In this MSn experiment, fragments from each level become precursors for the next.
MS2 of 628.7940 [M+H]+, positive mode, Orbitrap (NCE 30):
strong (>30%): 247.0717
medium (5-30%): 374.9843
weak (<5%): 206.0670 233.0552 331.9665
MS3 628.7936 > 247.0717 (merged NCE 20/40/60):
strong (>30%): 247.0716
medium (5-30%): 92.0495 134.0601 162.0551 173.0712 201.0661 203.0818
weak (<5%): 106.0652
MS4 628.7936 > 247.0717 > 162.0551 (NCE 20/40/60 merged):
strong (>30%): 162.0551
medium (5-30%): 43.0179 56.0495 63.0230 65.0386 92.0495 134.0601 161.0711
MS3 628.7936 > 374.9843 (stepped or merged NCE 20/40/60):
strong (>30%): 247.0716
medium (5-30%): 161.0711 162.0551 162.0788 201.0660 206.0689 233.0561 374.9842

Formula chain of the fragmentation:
C12H12I3N2O4+ -(I2)-> C12H12IN2O4+
Formula	C12H11I3N2O4
Smiles	CC(=O)Nc1c(I)c(C(=O)O)c(I)c(N(C)C(C)=O)c1I
Name	Metrizoic acid
